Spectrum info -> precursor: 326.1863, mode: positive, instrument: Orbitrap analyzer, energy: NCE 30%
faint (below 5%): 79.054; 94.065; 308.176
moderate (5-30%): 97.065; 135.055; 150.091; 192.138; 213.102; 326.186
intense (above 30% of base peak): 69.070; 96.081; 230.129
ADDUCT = [M+H]+
NEUTRAL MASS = 325.1790
CANDIDATE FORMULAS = C19H23N3O2 (0.0 ppm), C11H25ClFN7O (-0.9 ppm), C12H23N9S (-2.1 ppm), C14H26F3N3S (-2.9 ppm), C14H23F4N3O (+4.0 ppm); 13 CHNOPSFCl formulas within 5 ppm
FORMULA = C19H23N3O2
FRAGMENTS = 230.129 C13H16N3O+; 213.102 C13H13N2O+; 192.138 C12H18NO+; 150.091 C9H12NO+; 135.055 C7H7N2O+; 97.065 C6H9O+; 96.081 C6H10N+; 69.070 C5H9+
SMILES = O=C(C1CCCC1)N1CC2CCC2(Nc2nc3ccccc3o2)C1
